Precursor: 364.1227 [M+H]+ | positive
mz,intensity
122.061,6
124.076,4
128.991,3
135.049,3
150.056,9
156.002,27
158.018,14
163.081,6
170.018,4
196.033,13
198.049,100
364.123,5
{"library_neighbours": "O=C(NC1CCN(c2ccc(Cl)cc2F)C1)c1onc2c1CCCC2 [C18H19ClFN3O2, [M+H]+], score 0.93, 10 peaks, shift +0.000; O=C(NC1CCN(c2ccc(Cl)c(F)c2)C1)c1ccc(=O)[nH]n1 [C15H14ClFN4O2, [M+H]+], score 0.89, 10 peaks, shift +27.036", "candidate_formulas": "C18H19ClFN3O2 (+1.2 ppm), C13H20Cl2FN7 (+3.6 ppm), C10H20ClF2N5O5 (+9.1 ppm), C16H21N5OS2 (-9.2 ppm), C18H18FNO6 (+9.9 ppm); 97 CHNOPSFCl formulas within 10 ppm", "formula": "C18H19ClFN3O2", "smiles": "O=C(NC1CCN(c2ccc(F)c(Cl)c2)C1)c1onc2c1CCCC2", "instrument": "Bruker timsTOF Pro 2", "collision_energy": "40 eV", "ccs": "189.7"}
